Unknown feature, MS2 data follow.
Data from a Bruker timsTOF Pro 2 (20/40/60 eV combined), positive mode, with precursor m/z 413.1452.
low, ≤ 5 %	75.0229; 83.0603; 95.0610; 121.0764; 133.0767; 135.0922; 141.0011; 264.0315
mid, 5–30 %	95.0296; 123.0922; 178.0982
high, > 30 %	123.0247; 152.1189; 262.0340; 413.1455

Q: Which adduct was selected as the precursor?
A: [M+H]+
Q: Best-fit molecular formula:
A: C21H21FN4O2S
Q: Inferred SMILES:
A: Cc1cc(NC(=O)c2cccc(F)c2)sc1C(=O)N1CCC(c2nccn2C)C1
